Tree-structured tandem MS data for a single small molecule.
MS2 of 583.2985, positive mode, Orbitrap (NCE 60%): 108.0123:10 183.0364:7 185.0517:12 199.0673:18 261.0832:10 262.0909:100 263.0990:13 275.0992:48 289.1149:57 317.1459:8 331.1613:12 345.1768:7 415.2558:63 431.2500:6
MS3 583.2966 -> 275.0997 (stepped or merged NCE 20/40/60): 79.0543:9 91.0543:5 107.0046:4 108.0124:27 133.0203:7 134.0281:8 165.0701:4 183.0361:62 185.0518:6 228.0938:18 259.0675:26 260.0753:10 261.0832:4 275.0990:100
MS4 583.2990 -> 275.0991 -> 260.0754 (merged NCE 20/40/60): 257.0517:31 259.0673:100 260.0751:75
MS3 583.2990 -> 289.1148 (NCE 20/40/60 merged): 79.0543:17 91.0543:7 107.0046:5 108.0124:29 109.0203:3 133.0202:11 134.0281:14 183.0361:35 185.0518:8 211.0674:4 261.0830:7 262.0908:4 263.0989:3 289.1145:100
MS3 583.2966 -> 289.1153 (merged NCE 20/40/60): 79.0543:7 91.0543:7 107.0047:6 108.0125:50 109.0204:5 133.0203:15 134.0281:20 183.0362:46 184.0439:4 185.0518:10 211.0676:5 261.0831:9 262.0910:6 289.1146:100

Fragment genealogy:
C37H44O4P+ -(C18H28O4)-> C19H16P+ -(CH3)-> C18H13P+
C37H44O4P+ -(C17H26O4)-> C20H18P+
C37H44O4P+ -(C17H26O4)-> C20H18P+
Q: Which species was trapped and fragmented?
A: [M]+
Q: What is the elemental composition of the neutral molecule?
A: C37H44O4P+
Q: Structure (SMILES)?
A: C(CCCCCCOC(=O)c1ccc(O)c(OC)c1)CCCC[P+](c1ccccc1)(c1ccccc1)c1ccccc1
